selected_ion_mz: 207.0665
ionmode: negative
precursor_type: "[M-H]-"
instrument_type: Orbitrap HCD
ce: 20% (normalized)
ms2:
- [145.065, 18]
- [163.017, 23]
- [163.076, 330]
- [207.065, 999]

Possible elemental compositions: C11H12O4 (+1.0 ppm), C9H14F2OS (+2.1 ppm), C8H13FO5 (-4.4 ppm). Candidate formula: C11H12O4. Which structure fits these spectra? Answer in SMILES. C1Cc2c(ccc(C(=O)O)c2O)C(O)C1.
